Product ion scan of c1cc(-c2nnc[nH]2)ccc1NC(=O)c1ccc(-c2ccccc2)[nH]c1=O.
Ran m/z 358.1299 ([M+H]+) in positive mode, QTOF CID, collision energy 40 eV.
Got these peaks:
strong (>30%): 198.055 [C12H8NO2+]
medium (5-30%): 115.054 142.066 [C10H8N+] 161.083 [C8H9N4+]
Collision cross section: 196.4
